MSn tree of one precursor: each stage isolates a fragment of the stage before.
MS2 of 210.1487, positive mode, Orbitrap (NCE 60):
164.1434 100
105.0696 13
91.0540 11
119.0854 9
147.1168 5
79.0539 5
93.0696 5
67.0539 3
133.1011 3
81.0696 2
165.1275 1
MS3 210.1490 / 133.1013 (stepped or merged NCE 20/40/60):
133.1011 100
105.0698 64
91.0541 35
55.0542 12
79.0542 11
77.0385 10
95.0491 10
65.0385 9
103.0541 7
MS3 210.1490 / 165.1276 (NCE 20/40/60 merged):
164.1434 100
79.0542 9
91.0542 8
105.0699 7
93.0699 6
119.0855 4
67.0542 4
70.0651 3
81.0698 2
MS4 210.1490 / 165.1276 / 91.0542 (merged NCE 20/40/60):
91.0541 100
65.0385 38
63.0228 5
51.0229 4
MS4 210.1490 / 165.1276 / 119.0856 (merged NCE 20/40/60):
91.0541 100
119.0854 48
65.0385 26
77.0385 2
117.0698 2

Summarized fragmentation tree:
C12H20NO2+, minus C2H7NO2 gives C10H13+
C12H20NO2+, minus CH3NO gives C11H17O+, minus C2H6O gives C9H11+
Adduct: [M+H]+
Formula: C12H19NO2
Smiles: C(=O)(O)C(N)C12CC3CC(CC(C3)C1)C2
